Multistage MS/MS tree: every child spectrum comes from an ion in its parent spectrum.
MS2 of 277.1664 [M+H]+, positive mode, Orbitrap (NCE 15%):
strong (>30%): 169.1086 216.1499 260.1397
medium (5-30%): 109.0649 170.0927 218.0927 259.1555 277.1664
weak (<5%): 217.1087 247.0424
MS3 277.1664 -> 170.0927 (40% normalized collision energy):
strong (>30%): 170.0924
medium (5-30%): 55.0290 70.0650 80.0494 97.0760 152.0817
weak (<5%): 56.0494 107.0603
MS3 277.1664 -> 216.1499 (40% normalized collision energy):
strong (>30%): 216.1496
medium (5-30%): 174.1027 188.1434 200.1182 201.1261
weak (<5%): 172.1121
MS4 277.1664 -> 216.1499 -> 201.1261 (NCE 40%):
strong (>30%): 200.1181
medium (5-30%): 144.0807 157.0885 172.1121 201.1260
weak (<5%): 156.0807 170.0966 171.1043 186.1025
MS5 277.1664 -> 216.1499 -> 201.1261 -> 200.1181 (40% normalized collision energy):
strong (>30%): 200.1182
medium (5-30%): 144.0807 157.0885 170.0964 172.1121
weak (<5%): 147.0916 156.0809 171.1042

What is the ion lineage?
C14H21N4O2+ -(CH3NO2)-> C13H18N3+ -(CH3)-> C12H15N3+ -(H)-> C12H14N3+
FORMULA: C14H20N4O2
SMILES: O=C(N)c1n[nH]c(C(C)C)c1NC(=O)CCCC#CC
